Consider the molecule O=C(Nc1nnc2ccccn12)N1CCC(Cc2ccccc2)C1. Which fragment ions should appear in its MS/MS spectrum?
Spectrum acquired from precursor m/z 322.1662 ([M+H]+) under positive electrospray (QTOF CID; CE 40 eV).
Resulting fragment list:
pic 91.054 intensité 15 <C7H7+> / pic 93.045 intensité 6 <C5H5N2+> / pic 117.070 intensité 16 <C9H9+> / pic 143.086 intensité 4 <C11H11+> / pic 145.102 intensité 16 <C11H13+> / pic 161.046 intensité 100 <C7H5N4O+> / pic 162.128 intensité 14 <C11H16N+>
